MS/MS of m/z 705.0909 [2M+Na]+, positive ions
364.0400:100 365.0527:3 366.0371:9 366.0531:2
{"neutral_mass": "341.0504", "formula": "C13H15N3O4S2", "instrument": "Bruker timsTOF Pro 2", "collision_energy": "20 eV", "ccs": "244.1"}
